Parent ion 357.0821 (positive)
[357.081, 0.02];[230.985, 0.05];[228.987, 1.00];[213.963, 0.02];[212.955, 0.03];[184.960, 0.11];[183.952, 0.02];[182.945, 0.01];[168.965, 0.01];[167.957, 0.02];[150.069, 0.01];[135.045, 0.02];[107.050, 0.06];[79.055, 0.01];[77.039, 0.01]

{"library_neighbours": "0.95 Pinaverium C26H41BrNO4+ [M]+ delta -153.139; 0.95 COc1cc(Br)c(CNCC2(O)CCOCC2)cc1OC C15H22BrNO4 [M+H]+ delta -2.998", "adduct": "[M+H]+", "formula": "C15H21BrN2O3", "diagnostic_ions": "107.050 = hydroxybenzyl", "smiles": "O=C1NCCCCC1NCc1cc(OC)c(OC)cc1Br", "instrument": "Bruker timsTOF Pro 2", "collision_energy": "stepped 20/40/60 eV", "ccs": "174.8"}
